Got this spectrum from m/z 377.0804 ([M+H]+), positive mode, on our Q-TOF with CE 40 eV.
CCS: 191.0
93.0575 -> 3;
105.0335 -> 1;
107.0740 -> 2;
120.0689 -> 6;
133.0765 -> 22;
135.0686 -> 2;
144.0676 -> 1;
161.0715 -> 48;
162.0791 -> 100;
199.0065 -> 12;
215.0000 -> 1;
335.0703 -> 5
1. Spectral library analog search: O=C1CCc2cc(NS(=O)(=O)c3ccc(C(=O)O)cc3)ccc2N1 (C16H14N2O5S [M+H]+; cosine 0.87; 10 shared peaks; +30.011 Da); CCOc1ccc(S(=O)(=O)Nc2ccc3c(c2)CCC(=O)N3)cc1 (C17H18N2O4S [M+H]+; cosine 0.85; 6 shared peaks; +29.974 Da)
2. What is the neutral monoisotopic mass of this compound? 376.0729
3. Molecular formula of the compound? C17H16N2O6S
4. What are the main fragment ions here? 199.0065 C8H7O4S+; 162.0791 C9H10N2O+; 161.0715 C9H9N2O+; 133.0765 C8H9N2+; 120.0689 C7H8N2+
5. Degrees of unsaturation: 11
6. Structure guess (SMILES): COc1ccc(C(=O)O)cc1S(=O)(=O)Nc1ccc2c(c1)CCC(=O)N2
